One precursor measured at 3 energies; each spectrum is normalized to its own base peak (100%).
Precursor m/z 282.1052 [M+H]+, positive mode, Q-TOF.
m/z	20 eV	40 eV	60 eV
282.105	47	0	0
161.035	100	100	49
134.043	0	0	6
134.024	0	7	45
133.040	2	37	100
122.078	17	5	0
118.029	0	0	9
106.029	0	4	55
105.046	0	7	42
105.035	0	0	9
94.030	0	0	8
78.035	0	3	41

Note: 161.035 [C8H5N2O2+] is the top peak at low CE, replaced by 133.040 [C7H5N2O+] once the energy is high.
Q: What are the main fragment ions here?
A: 161.035 C8H5N2O2+; 133.040 C7H5N2O+; 122.078 C5H10F2N+
Q: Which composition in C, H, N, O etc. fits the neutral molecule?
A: C13H13F2N3O2
Q: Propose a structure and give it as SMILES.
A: O=C(c1cc(-c2ccoc2)n[nH]1)N1CC(CC(F)F)C1
